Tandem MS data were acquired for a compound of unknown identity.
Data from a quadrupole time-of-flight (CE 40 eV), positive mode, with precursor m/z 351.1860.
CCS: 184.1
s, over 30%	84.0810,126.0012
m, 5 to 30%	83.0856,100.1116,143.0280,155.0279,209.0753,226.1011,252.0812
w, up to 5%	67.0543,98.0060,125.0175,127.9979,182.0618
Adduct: [M+H]+
Diagnostic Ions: 84.0810 = tetrahydropyridinium (piperidine type)
Formula: C17H26N4O2S
Groups: amide, urea, piperidine, thiazole
Smiles: Cc1nc(C(=O)N2CCC(NC(=O)NC3CCCCC3)CC2)cs1
